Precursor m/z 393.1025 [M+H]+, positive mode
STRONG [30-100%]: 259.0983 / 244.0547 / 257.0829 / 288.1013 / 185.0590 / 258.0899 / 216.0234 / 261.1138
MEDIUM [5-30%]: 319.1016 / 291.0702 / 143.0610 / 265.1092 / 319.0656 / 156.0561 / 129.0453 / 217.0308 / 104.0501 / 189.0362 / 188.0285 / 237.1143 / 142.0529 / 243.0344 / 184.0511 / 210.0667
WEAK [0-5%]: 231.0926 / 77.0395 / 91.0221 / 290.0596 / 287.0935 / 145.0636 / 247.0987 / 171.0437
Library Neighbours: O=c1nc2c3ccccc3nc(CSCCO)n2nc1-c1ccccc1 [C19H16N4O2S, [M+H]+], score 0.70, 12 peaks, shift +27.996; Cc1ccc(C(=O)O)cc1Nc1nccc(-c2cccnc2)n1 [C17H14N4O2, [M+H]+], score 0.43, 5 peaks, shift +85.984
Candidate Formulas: C20H16N4O3S (+2.3 ppm), C12H27Cl2N4O2PS (-4.4 ppm), C10H18F2N4O10 (-9.9 ppm); 186 CHNOPSFCl formulas within 10 ppm
Formula: C20H16N4O3S
Diagnostic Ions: 77.0395 = phenyl
Smiles: CC(SCc1nc2ccccc2c2nc(=O)c(-c3ccccc3)nn12)C(=O)O
Instrument: Bruker timsTOF Pro 2
Collision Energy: 40 eV
Ccs: 186.0
